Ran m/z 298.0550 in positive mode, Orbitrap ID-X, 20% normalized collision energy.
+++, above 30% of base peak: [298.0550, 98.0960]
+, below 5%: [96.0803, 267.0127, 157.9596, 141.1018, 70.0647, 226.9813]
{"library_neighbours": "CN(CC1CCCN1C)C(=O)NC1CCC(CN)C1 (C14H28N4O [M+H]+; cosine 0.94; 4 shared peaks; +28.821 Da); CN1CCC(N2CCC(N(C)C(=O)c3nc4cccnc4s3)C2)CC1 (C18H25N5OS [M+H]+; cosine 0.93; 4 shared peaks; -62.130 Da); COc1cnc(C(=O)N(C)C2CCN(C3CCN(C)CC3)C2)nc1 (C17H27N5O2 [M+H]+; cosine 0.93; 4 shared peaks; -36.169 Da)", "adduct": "[M+H]+", "formula": "C12H16BrN3O", "fragments": "98.0960 C6H12N+, 96.0803 C6H10N+", "name": "3-Bromo-N-(1-methylpiperidin-4-yl)picolinamide", "smiles": "CN1CCC(NC(=O)c2ncccc2Br)CC1"}
